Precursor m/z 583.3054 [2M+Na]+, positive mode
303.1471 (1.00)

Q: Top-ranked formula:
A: C18H20N2O
Q: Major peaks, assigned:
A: 303.1471 C18H20N2NaO+
Q: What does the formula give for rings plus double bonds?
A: 10
Q: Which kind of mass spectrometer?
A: Bruker timsTOF Pro 2
Q: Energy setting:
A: 20 eV
Q: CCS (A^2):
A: 238.6
